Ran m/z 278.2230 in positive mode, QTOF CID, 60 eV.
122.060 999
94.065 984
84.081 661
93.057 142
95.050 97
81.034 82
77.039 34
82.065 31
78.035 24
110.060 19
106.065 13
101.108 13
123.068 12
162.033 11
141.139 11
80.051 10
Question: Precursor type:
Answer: [M+H]+
Question: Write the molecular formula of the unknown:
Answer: C16H27N3O
Question: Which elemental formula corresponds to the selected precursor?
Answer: C16H28N3O+
Question: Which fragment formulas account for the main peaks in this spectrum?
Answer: 122.060 C7H8NO+, 94.065 C6H8N+, 93.057 C6H7N+, 84.081 C5H10N+, 77.039 C6H5+
Question: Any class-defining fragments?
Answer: 84.081 = tetrahydropyridinium (piperidine type)
Question: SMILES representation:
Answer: c1cc(O)c(CNC2CCN(C(C)(C)C)CC2)nc1C
